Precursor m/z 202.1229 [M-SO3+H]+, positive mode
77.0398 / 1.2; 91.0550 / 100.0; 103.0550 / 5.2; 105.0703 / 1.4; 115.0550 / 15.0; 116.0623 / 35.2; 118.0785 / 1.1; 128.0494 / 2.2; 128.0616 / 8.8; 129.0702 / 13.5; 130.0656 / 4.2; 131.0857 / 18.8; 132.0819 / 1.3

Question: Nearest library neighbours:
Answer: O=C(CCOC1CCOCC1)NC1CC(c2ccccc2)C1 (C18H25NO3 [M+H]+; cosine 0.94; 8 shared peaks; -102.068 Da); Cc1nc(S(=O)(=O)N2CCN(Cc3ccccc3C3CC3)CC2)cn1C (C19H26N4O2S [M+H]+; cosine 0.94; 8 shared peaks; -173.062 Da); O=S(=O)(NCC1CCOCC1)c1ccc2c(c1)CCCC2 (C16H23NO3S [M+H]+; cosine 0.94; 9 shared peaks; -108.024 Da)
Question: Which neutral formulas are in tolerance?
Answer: C13H15NO4S (+0.9 ppm), C11H17F2NOS2 (+1.7 ppm), C8H16ClN5O2S (+4.0 ppm), C13H12FNO5 (+8.9 ppm); 31 CHNOPSFCl formulas within 10 ppm
Question: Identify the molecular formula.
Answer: C13H15NO4S
Question: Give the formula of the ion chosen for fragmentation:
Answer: C13H16NO+
Question: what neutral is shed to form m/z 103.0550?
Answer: C5H9NO
Question: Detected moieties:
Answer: carboxylic acid, sulfonamide, benzene ring
Question: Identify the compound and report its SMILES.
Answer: O=C(O)Cc1cccc(S(=O)(=O)NC2C=CCC2)c1
Question: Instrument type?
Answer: Bruker timsTOF Pro 2
Question: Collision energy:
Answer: 40 eV
Question: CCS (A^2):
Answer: 143.9
